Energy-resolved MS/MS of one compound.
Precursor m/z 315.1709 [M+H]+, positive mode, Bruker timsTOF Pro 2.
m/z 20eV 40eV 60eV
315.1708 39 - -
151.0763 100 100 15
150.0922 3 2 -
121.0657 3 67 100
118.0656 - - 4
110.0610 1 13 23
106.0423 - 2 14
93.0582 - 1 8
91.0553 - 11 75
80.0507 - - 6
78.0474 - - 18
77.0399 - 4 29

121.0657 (C8H9O+) becomes the base peak at high energy, while 151.0763 (C9H11O2+) holds that role at low energy.
Question: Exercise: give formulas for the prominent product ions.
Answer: 151.0763 C9H11O2+; 121.0657 C8H9O+; 110.0610 C6H8NO+; 106.0423 C7H6O+; 91.0553 C7H7+; 78.0474 C6H6+; 77.0399 C6H5+
Question: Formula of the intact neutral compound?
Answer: C18H22N2O3
Question: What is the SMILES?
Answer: COc1ccc(CNC2CCOC2c2cccnc2)c(OC)c1
